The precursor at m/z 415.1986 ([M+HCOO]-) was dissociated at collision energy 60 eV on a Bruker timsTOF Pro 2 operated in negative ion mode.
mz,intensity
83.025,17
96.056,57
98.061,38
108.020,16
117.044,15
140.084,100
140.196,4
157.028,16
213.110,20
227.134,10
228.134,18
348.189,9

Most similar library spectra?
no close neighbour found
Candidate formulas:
C20H26N4O3 (-0.3 ppm), C17H35FO3S2 (-2.1 ppm), C15H29F3N4OS (-2.8 ppm), C20H26F4N2 (-7.6 ppm), C15H32ClFN4OS (+9.3 ppm); 56 CHNOPSFCl formulas within 10 ppm
Predicted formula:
C20H26N4O3
For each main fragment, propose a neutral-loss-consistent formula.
140.084 C6H10N3O-, 98.061 C5H8NO-, 96.056 C4H6N3-, 83.025 C3H3N2O-
Structure, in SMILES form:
Cc1ccccc1C1CC(NC(=O)N2CC(C)OC(c3nnc(C)o3)C2)C1
